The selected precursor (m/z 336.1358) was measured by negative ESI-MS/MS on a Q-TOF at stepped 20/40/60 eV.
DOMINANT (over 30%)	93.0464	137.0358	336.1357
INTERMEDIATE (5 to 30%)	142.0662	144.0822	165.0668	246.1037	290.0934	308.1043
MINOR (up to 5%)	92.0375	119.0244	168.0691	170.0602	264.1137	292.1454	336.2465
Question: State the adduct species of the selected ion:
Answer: [M-H]-
Question: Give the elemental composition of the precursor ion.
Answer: C19H18N3O3-
Question: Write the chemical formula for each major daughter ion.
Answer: 308.1043 C17H14N3O3-; 290.0934 C17H12N3O2-; 246.1037 C16H12N3-; 165.0668 C8H9N2O2-; 144.0822 C10H10N-; 142.0662 C10H8N-; 137.0358 C6H5N2O2-; 93.0464 C5H5N2-
Question: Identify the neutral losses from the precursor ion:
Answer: C2H4 (ethylene) to 308.1043, C2H6O (ethanol) to 290.0934
Question: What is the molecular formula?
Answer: C19H19N3O3
Question: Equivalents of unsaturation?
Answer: 12
Question: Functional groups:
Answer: ester; amide; benzene ring; pyridine; indole
Question: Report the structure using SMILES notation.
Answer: CCOC(=O)c1ncccc1NC(=O)Cc1c[nH]c2c(C)cccc12
Question: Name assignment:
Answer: ethyl 3-[2-(7-methyl-1H-indol-3-yl)acetamido]pyridine-2-carboxylate
